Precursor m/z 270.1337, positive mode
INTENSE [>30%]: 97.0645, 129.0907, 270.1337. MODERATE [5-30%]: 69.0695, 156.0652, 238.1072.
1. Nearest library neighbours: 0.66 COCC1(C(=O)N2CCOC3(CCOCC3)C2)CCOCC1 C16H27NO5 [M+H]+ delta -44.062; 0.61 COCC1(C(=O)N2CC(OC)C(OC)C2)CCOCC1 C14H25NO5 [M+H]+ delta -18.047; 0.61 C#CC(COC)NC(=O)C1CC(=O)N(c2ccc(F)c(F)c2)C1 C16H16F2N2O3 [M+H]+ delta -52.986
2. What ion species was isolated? [M+H]+
3. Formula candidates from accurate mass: C13H19NO5 (+0.4 ppm), C14H23NS2 (-2.9 ppm), C10H20FNO6 (-3.9 ppm), C14H15N5O (-4.6 ppm); 8 CHNOPSFCl formulas within 5 ppm
4. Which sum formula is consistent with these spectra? C13H19NO5
5. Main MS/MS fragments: 238.1072 C12H16NO4+; 156.0652 C7H10NO3+; 129.0907 C7H13O2+; 97.0645 C6H9O+; 69.0695 C5H9+
6. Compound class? Hydropyridines
7. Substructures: alcohol; methoxy; pyridine
8. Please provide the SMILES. COC(O)(CC(C)C)C1Oc2cc(C)[nH]c(=O)c2O1
9. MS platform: Orbitrap ID-X
10. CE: 15% (normalized)
